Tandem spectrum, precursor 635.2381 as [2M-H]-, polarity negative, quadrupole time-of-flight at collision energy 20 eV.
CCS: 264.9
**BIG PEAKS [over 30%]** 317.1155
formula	C16H18N2O5
fragments	317.1155 C16H17N2O5-
